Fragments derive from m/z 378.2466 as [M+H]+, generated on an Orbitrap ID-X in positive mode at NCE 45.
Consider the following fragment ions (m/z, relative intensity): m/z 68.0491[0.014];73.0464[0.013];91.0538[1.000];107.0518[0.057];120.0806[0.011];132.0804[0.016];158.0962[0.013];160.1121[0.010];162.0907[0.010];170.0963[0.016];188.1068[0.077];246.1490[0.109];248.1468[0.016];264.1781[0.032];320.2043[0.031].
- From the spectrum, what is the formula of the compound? C21H35NO3Si
- Output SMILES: CC1(C)OC2CN(Cc3ccccc3)C(CO[Si](C)(C)C(C)(C)C)C2O1
